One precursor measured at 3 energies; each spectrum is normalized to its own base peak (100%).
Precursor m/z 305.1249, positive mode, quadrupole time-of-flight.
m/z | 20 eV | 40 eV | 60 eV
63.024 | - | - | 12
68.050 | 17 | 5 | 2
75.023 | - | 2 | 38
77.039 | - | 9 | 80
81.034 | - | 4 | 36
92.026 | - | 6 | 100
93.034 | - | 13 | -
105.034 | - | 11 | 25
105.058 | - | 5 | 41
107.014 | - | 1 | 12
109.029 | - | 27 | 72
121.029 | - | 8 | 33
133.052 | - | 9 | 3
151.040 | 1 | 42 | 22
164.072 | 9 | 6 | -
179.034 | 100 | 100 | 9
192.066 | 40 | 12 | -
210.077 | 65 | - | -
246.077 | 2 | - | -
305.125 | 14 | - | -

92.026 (C4H2N3+) becomes the base peak at high energy, while 179.034 (C9H7O4+) holds that role at low energy.
PRECURSOR_TYPE: [M+H]+. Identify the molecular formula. C14H16N4O4. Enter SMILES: CN(Cc1cn(C)nn1)C(=O)c1cccc(OCC(=O)O)c1.
